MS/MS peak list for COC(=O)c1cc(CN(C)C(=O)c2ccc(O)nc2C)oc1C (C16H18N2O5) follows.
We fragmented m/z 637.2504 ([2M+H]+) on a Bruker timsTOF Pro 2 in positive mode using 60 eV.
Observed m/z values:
153.055: 999
136.040: 504
121.030: 347
287.103: 230
167.081: 209
193.049: 100
167.086: 82
CCS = 243.8
